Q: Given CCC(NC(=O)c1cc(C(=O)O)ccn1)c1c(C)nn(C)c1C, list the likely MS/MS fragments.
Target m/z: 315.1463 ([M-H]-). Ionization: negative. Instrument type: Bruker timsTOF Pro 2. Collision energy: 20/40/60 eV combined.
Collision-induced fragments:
[78.035,0.09][C5H4N-] [121.040,0.59][C6H5N2O-] [122.024,0.06][C6H4NO2-] [271.157,1.00][C15H19N4O-] [315.148,0.41][C16H19N4O3-]
